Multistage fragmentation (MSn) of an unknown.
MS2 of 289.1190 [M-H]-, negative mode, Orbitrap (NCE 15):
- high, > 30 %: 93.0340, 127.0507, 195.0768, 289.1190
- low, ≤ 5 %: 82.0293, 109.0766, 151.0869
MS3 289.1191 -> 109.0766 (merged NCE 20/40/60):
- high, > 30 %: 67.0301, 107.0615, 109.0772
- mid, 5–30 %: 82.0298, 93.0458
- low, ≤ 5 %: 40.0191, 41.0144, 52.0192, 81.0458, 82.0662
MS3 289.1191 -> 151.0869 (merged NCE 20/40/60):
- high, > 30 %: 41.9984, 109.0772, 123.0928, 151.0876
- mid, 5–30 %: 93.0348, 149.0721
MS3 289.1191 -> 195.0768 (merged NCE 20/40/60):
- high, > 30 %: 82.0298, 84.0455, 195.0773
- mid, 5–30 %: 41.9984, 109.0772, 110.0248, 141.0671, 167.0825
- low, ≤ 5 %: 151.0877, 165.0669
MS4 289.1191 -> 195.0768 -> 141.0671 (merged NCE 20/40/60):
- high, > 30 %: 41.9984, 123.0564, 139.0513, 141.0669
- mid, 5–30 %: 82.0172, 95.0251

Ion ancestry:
C15H17N2O4- -(C9H8O4)-> C6H9N2-
C15H17N2O4- -(C7H6O3)-> C8H11N2O-
C15H17N2O4- -(C6H6O)-> C9H11N2O3- -(C3H2O)-> C6H9N2O2-
Neutral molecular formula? C15H18N2O4. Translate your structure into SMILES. O=C1CCC(NC(=O)CCCOc2ccccc2)C(=O)N1.
